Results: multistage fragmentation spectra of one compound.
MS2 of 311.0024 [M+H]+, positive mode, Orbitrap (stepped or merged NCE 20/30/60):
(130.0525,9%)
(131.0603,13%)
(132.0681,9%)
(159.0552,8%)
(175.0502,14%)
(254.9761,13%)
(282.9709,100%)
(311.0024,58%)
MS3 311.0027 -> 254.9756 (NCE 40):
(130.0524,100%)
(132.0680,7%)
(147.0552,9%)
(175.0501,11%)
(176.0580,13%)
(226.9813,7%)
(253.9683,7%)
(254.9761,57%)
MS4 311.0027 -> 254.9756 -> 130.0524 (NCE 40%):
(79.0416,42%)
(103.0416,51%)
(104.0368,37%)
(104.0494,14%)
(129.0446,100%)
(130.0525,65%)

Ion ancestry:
C12H12BrN2O3+ -(C3H4O)-> C9H8BrN2O2+ -(CH2BrO2)-> C8H6N2+
Based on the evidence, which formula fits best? C12H11BrN2O3
Identify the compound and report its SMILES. CCOC(=O)c1cnc2ccc(OC)nc2c1Br
